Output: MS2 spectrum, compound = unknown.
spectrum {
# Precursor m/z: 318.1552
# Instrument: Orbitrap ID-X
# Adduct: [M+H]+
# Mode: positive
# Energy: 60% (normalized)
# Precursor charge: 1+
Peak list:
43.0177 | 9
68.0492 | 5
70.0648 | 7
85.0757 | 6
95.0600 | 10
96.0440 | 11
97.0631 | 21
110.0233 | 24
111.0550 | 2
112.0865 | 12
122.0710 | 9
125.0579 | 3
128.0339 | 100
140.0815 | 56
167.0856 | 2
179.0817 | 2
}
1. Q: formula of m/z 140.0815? C6H10N3O+
2. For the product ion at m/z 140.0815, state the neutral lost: C9H10N2O2
3. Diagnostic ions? 70.0648 = pyrrolinium (proline/pyrrolidine immonium)
4. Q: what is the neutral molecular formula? C15H19N5O3
5. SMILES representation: Cc1cc(C(=O)N2CCC(Oc3cncc(N(C)C)n3)C2)no1
